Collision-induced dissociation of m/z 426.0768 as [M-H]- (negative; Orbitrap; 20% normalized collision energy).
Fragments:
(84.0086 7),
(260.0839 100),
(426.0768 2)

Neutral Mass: 427.0824
Formula: C21H18FN3O2S2
Smiles: Cn1nc(-c2ccc(F)cc2)cc1C(=O)NCC(O)c1ccc(-c2cccs2)s1
